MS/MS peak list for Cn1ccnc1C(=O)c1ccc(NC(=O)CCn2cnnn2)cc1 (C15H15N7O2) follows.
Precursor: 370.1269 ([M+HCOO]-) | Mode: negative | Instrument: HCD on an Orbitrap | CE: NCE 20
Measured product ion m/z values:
Intense (30-100%): [200.0820 [C11H10N3O-]; 324.1204 [C15H14N7O2-]]
Moderate (5-30%): [69.0200 [CHN4-]; 296.1141]
